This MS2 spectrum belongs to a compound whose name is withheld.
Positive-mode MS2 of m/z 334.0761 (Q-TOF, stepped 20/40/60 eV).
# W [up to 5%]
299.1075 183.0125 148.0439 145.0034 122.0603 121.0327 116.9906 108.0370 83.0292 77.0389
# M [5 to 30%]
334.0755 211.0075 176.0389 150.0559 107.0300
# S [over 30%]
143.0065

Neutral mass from [M+H]+: 334.0761 - 1.0073 = 333.0688 Da.
79 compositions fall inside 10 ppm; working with C16H13ClFN3O2 (+2.4 ppm; RDBE 11).
Peak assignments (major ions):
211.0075 C9H5ClFN2O+, loss of C7H9NO
143.0065 C7H5ClF+, loss of C9H9N3O2
108.0370 C7H5F+, loss of C9H9ClN3O2
107.0300 C7H4F+, loss of C9H10ClN3O2
We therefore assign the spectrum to Fc1c(Cl)cccc1Cc1noc(-c2noc3c2CCCC3)n1, a compound of formula C16H13ClFN3O2.
